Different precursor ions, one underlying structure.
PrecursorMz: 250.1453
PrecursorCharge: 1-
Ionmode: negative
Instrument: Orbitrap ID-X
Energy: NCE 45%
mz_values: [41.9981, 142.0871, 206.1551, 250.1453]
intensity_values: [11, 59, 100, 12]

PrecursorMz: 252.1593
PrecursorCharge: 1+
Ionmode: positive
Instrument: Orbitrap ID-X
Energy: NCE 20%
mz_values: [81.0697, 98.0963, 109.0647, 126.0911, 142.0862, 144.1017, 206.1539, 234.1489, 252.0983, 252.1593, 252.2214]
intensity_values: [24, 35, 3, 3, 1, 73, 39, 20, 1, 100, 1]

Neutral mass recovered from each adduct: 251.1526 from 250.1453 as [M-H]-, 251.1520 from 252.1593 as [M+H]+.
What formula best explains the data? C14H21NO3. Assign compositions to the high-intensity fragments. from the [M+H]+ precursor, 234.1489 C14H20NO2+, 206.1539 C13H20NO+, 144.1017 C7H14NO2+, 98.0963 C6H12N+, 81.0697 C6H9+. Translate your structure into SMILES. CC1(C(=O)O)CCCN(C(=O)C2CC=CCC2)C1. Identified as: 1-(cyclohex-3-ene-1-carbonyl)-3-methylpiperidine-3-carboxylic acid.
